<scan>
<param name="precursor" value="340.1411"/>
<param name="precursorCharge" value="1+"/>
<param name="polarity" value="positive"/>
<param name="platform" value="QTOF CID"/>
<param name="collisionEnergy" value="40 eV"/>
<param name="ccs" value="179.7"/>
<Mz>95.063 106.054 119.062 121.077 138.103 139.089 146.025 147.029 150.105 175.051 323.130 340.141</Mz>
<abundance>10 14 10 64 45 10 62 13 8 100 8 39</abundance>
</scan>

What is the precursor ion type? [M+H]+
Give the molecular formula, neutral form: C17H17N5O3
Give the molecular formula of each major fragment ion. 175.051 C9H7N2O2+, 146.025 C8H4NO2+, 121.077 C7H9N2+
Give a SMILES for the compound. O=C(Cn1c(=O)[nH]c2ccccc2c1=O)NC1CCc2nccn2C1
